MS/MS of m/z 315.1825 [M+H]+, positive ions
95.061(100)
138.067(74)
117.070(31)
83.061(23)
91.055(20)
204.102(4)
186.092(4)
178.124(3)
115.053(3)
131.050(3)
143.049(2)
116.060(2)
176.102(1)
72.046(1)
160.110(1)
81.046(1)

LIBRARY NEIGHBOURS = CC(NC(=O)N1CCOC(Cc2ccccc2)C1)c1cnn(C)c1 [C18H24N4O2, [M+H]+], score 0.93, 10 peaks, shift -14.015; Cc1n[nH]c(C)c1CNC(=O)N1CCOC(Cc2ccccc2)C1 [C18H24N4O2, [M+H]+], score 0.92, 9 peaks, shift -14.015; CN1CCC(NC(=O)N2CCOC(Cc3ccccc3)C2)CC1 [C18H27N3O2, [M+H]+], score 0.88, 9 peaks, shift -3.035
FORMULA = C17H22N4O2
FRAGMENTS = 138.067 C6H8N3O+; 117.070 C9H9+; 95.061 C5H7N2+
GROUPS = urea; benzene ring; morpholine; pyrazole
SMILES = Cn1cc(CNC(=O)N2CCOC(Cc3ccccc3)C2)cn1
INSTRUMENT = Bruker timsTOF Pro 2
COLLISION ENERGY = 40 eV
CCS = 182.7
